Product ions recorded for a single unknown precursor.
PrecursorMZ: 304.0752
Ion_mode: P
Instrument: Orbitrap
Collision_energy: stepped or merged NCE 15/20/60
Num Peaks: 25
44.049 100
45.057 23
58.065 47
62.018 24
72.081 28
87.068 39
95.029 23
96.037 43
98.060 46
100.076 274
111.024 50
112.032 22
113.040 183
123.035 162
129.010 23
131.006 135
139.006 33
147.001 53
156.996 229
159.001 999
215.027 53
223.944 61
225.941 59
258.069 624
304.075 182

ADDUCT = [M+H]+
FORMULA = C13H15ClFNO4
SMILES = OC(=O)CCCN(C)C(=O)COc1ccc(F)cc1Cl
